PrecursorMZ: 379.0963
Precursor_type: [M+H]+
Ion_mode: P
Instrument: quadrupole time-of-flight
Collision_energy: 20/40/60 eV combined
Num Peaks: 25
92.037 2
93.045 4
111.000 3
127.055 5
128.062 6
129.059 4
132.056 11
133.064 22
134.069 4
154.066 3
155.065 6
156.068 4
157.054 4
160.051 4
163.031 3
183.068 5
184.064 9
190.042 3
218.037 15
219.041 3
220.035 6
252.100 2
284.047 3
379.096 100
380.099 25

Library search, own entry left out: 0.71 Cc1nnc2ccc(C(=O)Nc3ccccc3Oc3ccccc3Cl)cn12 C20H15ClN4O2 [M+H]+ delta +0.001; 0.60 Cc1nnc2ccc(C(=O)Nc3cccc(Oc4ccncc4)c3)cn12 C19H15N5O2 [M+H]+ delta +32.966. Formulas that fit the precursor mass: C20H15ClN4O2 (+1.8 ppm), C18H19O7P (+5.8 ppm), C10H18F4N6OS2 (-7.8 ppm), C11H16F2N8OS2 (+8.9 ppm); 162 CHNOPSFCl formulas within 10 ppm. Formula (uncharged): C20H15ClN4O2. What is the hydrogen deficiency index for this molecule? 15. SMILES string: Cc1nnc2ccc(C(=O)Nc3ccc(Oc4ccccc4Cl)cc3)cn12.
